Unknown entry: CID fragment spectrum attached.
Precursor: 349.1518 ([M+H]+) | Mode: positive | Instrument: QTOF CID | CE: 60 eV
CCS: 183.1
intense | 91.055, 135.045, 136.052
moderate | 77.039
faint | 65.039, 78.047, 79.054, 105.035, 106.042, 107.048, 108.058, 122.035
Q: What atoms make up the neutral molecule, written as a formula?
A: C16H20N4O5
Q: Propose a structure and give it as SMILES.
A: c1(OC)cccc(CNC(=O)Nc2ccn(CC(=O)OC)n2)c1OC
